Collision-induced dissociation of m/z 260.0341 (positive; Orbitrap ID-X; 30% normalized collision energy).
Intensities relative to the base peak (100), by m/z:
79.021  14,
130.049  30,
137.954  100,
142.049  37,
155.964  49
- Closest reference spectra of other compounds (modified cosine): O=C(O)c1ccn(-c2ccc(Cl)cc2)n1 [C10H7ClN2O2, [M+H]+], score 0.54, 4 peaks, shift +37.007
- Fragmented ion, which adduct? [M+Na]+
- What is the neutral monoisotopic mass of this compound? 237.0460
- What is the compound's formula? C11H11NO3S
- Identify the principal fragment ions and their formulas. 130.049 C5H8NO3+
- Substructures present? carboxylic acid; lactam; thioether; benzene ring
- Elucidated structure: O=C(O)CCN1C(=O)CSc2ccccc21
